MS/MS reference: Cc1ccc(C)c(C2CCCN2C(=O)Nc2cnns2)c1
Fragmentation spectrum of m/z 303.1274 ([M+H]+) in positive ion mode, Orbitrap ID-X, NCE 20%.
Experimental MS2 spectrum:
strong (>30%): 133.065 303.127
medium (5-30%): 176.143 159.117 70.065 102.012
weak (<5%): 202.123 127.991 225.010 197.049
